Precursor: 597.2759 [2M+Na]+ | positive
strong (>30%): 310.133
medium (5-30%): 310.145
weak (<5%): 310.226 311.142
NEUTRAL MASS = 287.1434
FORMULA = C16H18FN3O
INSTRUMENT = Bruker timsTOF Pro 2
COLLISION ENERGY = 60 eV
CCS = 244.6
